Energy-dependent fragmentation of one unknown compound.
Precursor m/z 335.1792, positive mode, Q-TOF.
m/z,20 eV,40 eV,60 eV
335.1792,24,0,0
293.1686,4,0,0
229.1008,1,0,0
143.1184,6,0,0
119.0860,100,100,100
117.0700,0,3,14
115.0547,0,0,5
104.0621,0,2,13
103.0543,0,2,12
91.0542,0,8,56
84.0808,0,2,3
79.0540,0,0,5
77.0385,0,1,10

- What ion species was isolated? [M+H]+
- What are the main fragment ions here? 119.0860 C9H11+; 117.0700 C9H9+; 104.0621 C8H8+; 103.0543 C8H7+; 91.0542 C7H7+; 77.0385 C6H5+
- Determine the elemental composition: C18H26N2O2S
- Annotation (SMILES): CC(=O)NC1CCCN(C(=O)CSCc2cc(C)ccc2C)C1
